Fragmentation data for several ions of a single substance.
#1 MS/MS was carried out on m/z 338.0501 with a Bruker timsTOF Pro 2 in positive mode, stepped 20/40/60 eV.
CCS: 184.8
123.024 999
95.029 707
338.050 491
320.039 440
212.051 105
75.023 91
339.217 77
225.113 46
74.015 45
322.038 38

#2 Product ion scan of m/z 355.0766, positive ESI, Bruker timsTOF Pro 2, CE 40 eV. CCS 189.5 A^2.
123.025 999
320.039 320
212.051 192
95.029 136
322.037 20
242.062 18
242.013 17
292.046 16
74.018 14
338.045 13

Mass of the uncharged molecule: 337.0428 from 338.0501 as [M+H]+; 337.0428 from 355.0766 as [M+NH4]+.
1. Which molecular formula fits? C15H12FNO5S
2. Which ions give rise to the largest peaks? from the [M+H]+ precursor, 320.039 C15H11FNO4S+, 212.051 C13H7FNO+, 123.024 C7H4FO+, 95.029 C6H4F+, 75.023 C6H3+
3. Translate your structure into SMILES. CS(=O)(=O)c1cc(NC(=O)c2cccc(F)c2)cc(C(=O)O)c1
